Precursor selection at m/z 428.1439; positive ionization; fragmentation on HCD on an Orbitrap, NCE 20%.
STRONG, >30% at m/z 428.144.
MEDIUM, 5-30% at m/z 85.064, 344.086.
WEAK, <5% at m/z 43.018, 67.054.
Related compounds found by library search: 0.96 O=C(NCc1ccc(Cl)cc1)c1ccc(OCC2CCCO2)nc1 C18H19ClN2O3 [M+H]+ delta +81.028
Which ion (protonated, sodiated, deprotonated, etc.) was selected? [M+H]+
Best-fit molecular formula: C22H22FN3O3S
Precursor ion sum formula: C22H23FN3O3S+
Peak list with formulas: 344.086 C17H15FN3O2S+, 85.064 C5H9O+
Rings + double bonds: 13
Proposed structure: COc1cccc(C(=O)CSc2nnc(-c3ccc(F)cc3)n2CC2CCCO2)c1
